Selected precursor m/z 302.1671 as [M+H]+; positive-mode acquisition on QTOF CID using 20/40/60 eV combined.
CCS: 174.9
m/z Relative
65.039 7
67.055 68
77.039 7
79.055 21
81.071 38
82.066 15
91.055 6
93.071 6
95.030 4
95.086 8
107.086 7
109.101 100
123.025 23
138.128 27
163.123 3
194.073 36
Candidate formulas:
C17H20FN3O (+2.6 ppm), C7H21F2N9S (-3.5 ppm), C9H19N9O3 (-4.2 ppm); 20 CHNOPSFCl formulas within 10 ppm
Which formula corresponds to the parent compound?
C17H20FN3O
Molecular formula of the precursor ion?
C17H21FN3O+
Compound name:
rac-{1-[(1R,2S)-[1,1'-bi(cyclopropane)]-2-yl]ethyl}({[5-(2-fluorophenyl)-1,2,4-oxadiazol-3-yl]methyl})amine
Proposed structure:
CC(NCc1noc(-c2ccccc2F)n1)C1CC1C1CC1
